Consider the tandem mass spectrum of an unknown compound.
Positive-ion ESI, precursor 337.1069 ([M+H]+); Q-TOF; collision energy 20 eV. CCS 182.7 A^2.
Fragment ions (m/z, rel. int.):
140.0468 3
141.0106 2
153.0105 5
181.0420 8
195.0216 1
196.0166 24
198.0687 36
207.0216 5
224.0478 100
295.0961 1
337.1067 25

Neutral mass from [M+H]+: 337.1069 - 1.0073 = 336.0996 Da.
Formula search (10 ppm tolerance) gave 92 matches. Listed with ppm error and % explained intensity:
C10H14F2N6O5 +0.7 ppm, 100%
C15H17ClN4O3 +2.1 ppm, 100%
C13H16N6O3S -2.5 ppm, 100%
Fragments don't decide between C15H17ClN4O3 and C10H14F2N6O5 here. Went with C15H17ClN4O3 (+2.1 ppm, RDBE 9).
Taking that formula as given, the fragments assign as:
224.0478 C11H11ClNO2+, loss of C4H7N3O
207.0216 C11H8ClO2+, loss of C4H10N4O
198.0687 C10H13ClNO+, loss of C5H5N3O2
196.0166 C9H7ClNO2+, loss of C6H11N3O
181.0420 C10H10ClO+, loss of C5H8N4O2
153.0105 C8H6ClO+, loss of C7H12N4O2
Assigned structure Cc1nc(CNC(=O)N2CCC(Oc3ccc(Cl)cc3)C2)no1; molecular formula C15H17ClN4O3.
